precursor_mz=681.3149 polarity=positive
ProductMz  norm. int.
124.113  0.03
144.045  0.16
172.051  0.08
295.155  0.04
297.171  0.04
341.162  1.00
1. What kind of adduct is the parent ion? [2M+H]+
2. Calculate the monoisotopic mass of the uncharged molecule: 340.1535
3. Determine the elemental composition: C18H20N4O3
4. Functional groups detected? carboxylic acid; amide; benzene ring; pyrrolidine
5. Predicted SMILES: O=C(O)C1CC2CCCCC2N1C(=O)c1ccc(-n2ccnn2)cc1
6. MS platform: Bruker timsTOF Pro 2
7. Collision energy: stepped 20/40/60 eV
8. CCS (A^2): 257.1
